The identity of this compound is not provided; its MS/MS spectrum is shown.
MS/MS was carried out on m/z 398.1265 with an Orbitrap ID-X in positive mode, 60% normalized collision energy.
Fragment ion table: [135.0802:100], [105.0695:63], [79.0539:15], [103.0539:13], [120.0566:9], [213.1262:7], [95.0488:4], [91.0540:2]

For [M+H]+ the neutral molecule weighs 398.1265 - 1.0073 = 397.1192.
Elemental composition C21H20ClN3O3 (-0.2 ppm, RDBE 13), picked from 73 formulas within 5 ppm.
Annotated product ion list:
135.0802 C9H11O+, loss of C12H10ClN3O2
105.0695 C8H9+, loss of C13H12ClN3O3
103.0539 C8H7+, loss of C13H14ClN3O3
95.0488 C6H7O+, loss of C15H14ClN3O2
79.0539 C6H7+, loss of C15H14ClN3O3
The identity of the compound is COc1ccc(CCN2CC3=C(C2=O)C(c2ccccc2Cl)NC(=O)N3)cc1, formula C21H20ClN3O3.
